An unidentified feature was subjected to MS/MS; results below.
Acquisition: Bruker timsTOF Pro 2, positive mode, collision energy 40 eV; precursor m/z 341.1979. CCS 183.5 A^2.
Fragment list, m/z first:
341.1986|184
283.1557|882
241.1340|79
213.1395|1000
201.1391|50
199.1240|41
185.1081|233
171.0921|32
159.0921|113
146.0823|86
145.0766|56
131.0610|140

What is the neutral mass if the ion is [M+H]+? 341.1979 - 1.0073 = 340.1906 Da.
39 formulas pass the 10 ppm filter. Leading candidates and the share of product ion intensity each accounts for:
C19H24N4O2 +2.1 ppm, 97%
C12H21FN10O +6.6 ppm, 97%
C17H23F3N4 +9.2 ppm, 94%
C15H20N10 +9.9 ppm, 97%
Fragment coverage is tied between C19H24N4O2 and C15H20N10; the assignment is C19H24N4O2 (+2.1 ppm, RDBE 10).
Subformula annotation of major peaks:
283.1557 C16H19N4O+, loss of C3H6O
213.1395 C14H17N2+, loss of C5H8N2O2
201.1391 C13H17N2+, loss of C6H8N2O2
185.1081 C12H13N2+, loss of C7H12N2O2
159.0921 C10H11N2+, loss of C9H14N2O2
145.0766 C9H9N2+, loss of C10H16N2O2
131.0610 C8H7N2+, loss of C11H18N2O2
Parts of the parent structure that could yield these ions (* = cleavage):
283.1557 *c1noc(Cn2c(C3CCCCC3)nc3ccccc32)n1
213.1395 *Cn1c(C2CCCCC2)nc2ccccc21
201.1391 *n1c(C2CCCCC2)nc2ccccc21
131.0610 *Cn1c(*)nc2ccccc21
Spectrum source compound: COCCc1noc(Cn2c(C3CCCCC3)nc3ccccc32)n1, C19H24N4O2.
